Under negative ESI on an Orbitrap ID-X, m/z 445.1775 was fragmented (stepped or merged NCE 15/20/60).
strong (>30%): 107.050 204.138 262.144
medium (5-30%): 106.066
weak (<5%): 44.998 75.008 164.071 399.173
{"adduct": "[M+HCOO]-", "formula": "C22H25FN2O4", "smiles": "Cc1cccc(OCC(=O)NC2CCCC(OC(=O)Nc3ccc(F)cc3)C2)c1"}
